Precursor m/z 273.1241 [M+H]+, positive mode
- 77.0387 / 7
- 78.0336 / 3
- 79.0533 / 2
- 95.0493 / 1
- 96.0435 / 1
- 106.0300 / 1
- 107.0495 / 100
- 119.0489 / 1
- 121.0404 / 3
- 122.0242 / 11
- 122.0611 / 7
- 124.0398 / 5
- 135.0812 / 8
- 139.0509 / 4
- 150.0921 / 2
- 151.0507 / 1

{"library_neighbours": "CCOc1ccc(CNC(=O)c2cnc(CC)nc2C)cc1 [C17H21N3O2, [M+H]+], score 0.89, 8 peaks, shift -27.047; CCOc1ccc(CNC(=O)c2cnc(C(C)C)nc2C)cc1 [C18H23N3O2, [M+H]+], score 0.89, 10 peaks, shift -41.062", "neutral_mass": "272.1161", "formula": "C15H16N2O3", "precursor_ion": "C15H17N2O3+", "smiles": "CCOc1ccc(CNC(=O)c2ccc(O)nc2)cc1", "instrument": "Bruker timsTOF Pro 2", "collision_energy": "40 eV", "ccs": "179.0"}
